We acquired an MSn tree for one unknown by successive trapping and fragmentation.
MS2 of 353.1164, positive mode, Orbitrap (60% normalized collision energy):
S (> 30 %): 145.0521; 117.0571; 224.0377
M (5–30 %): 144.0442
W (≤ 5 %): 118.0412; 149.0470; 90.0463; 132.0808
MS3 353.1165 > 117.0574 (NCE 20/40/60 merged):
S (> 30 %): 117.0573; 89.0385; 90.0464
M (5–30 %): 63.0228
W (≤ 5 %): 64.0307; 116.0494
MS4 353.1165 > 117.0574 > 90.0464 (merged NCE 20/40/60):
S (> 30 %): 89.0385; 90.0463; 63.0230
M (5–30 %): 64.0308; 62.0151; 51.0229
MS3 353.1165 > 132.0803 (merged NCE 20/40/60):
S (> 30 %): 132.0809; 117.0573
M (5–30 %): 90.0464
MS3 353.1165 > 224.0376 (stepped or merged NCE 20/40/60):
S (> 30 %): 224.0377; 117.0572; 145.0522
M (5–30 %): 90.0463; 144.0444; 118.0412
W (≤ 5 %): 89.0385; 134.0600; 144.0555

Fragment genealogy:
C16H21N2O5S+ -(C8H14NO5S)-> C8H7N+ -(CHN)-> C7H6+
C16H21N2O5S+ -(C7H11NO5S)-> C9H10N+
C16H21N2O5S+ -(C6H11NO2)-> C10H10NO3S+
Which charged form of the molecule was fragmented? [M+H]+. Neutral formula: C16H20N2O5S. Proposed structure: CS(=O)(=O)N1CCc2cc(C(=O)N3CCCC(C(=O)O)C3)ccc21.
